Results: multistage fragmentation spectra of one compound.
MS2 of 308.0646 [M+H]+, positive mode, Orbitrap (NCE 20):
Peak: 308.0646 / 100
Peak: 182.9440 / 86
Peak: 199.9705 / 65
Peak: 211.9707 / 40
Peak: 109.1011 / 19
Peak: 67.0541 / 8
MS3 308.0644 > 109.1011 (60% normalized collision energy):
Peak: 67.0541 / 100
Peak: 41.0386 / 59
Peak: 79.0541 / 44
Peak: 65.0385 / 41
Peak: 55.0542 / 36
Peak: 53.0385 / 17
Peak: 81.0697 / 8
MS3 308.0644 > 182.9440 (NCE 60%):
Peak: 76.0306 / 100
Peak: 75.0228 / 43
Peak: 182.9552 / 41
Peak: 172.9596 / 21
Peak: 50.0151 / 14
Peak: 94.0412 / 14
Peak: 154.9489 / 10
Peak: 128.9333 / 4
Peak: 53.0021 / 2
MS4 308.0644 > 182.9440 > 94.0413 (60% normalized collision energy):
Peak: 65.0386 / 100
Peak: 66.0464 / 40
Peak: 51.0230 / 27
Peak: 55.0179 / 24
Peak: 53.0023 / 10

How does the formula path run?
C15H19BrNO+ -(C7H6BrNO)-> C8H13+
C15H19BrNO+ -(C8H15N)-> C7H4BrO+
Question: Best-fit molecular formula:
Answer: C15H18BrNO
Question: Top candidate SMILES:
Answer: O=C(NCCC1=CCCCC1)c1ccccc1Br
Question: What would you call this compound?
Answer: 2-bromo-N-[2-(1-cyclohexen-1-yl)ethyl]benzamide
